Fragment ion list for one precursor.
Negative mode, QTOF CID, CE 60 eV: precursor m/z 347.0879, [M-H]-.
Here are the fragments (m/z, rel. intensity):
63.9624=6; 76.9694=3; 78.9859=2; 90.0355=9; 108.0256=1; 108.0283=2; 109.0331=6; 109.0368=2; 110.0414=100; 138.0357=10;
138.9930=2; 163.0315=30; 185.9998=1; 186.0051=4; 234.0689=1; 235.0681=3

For [M-H]- the neutral molecule weighs 347.0879 + 1.0073 = 348.0952.
10 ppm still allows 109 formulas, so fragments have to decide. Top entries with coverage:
C10H17FN8OS2 +0.3 ppm, 94%
C14H18F2N2O4S -1.0 ppm, 99%
C17H17FN2O3S +2.3 ppm, 100%
Fragment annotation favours C17H17FN2O3S, with a +2.3 ppm error and RDBE of 10.
So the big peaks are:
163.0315 C8H4FN2O-, loss of C9H12O2S
138.0357 C7H5FNO-, loss of C10H11NO2S
110.0414 C6H5FN-, loss of C11H11NO3S
63.9624 O2S-, loss of C17H16FN2O
Proposed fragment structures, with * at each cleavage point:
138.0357 *Nc1ccc(F)cc1C(*)=O
110.0414 *Nc1ccc(F)cc1*
This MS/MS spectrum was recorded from O=S(C)(=O)Nc1ccc(F)cc1C(=O)N1CCc2ccccc2C1, which has the formula C17H17FN2O3S.
